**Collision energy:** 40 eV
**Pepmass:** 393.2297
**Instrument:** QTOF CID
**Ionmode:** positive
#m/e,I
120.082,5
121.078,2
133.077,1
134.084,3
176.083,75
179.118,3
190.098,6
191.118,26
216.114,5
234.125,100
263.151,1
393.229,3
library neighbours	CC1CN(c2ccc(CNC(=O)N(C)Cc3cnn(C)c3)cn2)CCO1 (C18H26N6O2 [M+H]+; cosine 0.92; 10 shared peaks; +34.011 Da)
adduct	[M+H]+
neutral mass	392.2212
formula	C23H28N4O2
fragments	234.125 C12H16N3O2+, 216.114 C12H14N3O+, 191.118 C11H15N2O+, 190.098 C10H12N3O+, 176.083 C9H10N3O+
smiles	c1nc(N2CCOC(C)C2)ccc1CNC(=O)N1CC=C(c2ccccc2)CC1
